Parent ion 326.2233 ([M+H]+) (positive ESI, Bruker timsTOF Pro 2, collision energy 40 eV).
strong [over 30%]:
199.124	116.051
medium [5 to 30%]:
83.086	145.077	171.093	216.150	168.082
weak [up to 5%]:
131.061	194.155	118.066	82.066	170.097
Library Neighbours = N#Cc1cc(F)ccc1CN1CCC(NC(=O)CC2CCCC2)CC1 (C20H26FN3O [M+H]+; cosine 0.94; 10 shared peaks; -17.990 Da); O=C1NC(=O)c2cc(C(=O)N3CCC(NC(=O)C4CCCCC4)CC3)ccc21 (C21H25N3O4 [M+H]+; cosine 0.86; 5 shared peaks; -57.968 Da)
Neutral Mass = 325.2154
Formula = C20H27N3O
Fragments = 216.150 C13H18N3+; 199.124 C13H15N2+; 171.093 C11H11N2+; 168.082 C12H10N+; 145.077 C9H9N2+; 131.061 C8H7N2+; 116.051 C8H6N+; 83.086 C6H11+
Rdbe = 9
Smiles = N#Cc1ccccc1CN1CCC(NC(=O)CC2CCCC2)CC1
